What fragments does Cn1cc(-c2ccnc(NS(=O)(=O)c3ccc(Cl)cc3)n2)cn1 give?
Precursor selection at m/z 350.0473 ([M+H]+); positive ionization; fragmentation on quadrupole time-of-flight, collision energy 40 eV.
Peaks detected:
111.0005:1.000,175.0863:0.824,148.0755:0.741,174.0785:0.584,134.0595:0.429,147.0673:0.388 (C7H7N4+),159.0672:0.305 (C8H7N4+),132.0567:0.248,119.0487:0.187,174.9626:0.138 (C6H4ClO2S+),284.0710:0.109,134.0723:0.108,120.0564:0.106,160.0646:0.103,115.0129:0.094
